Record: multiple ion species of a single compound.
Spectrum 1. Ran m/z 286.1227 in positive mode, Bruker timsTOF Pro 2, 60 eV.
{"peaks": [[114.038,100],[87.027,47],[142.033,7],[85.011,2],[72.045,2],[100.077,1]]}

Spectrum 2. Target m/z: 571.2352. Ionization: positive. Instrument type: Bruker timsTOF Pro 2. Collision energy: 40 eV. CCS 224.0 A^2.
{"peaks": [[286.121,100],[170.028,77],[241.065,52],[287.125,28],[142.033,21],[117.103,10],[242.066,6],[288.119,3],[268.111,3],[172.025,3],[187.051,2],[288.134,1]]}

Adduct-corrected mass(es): 285.1154 from 286.1227 as [M+H]+; 285.1140 from 571.2352 as [2M+H]+.
Q: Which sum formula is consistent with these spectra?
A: C12H19N3O3S
Q: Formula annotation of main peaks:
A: from the [2M+H]+ precursor, 286.121 C12H20N3O3S+, 268.111 C12H18N3O2S+, 170.028 C7H8NO2S+, 142.033 C6H8NOS+, 117.103 C5H13N2O+
Q: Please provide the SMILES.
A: N(CCC(=O)N(C)C)C(=O)Cn1c(C)c(C)sc1=O
